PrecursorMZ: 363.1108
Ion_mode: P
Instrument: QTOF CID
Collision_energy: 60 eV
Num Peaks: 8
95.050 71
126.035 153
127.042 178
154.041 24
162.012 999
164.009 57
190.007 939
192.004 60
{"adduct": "[M+H]+", "formula": "C18H19ClN2O4", "smiles": "O=C(NCC(C(=O)O)C1CCOCC1)c1ccc(Cl)c2cccnc12"}
